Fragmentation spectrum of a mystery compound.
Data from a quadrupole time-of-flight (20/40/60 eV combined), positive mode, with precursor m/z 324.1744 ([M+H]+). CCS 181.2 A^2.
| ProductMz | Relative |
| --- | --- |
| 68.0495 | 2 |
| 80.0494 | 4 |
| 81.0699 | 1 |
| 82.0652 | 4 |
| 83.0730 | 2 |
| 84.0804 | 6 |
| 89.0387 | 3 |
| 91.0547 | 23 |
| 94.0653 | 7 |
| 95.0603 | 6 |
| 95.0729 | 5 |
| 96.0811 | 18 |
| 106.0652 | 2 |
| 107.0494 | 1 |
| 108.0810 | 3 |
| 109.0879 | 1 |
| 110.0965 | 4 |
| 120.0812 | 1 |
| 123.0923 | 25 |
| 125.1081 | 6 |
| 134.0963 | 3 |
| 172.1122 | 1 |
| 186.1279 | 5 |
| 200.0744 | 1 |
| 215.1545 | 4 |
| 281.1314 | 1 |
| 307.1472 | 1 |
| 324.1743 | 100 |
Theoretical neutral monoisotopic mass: 323.1667
Give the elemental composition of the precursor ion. C16H26N3O2S+
Interpret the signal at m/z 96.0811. C6H10N+
Molecular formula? C16H25N3O2S
Please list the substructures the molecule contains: secondary amine, tertiary amine, sulfonamide, benzene ring, piperidine, pyrrolidine
Q: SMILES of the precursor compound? c1(S(=O)(=O)N2CCCC3CNCC32)ccc(CN(C)C)cc1
